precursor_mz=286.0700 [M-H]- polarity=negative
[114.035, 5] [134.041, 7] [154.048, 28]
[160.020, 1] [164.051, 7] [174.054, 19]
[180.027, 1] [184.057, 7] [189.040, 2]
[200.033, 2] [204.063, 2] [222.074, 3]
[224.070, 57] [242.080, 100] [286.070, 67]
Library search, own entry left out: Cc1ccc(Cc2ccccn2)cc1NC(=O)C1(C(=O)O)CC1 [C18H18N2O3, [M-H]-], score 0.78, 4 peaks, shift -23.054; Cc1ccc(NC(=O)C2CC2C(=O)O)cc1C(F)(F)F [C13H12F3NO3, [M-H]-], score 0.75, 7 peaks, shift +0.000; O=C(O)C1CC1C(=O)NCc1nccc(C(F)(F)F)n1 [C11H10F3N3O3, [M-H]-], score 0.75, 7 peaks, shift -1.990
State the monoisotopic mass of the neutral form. 287.0769
Formula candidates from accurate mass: C8H18NO8P (+1.0 ppm), C13H12F3NO3 (+1.2 ppm), C11H9F4N5 (-7.4 ppm); 39 CHNOPSFCl formulas within 10 ppm
Neutral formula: C13H12F3NO3
Anyone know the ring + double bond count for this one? 7
Substructure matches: carboxylic acid, amide, benzene ring, trifluoromethyl
Structure, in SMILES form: O=C(O)C1CC1C(=O)Nc1cccc(C(F)(F)F)c1C
MS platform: Bruker timsTOF Pro 2
Energy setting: 20/40/60 eV combined
Collision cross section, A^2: 163.9
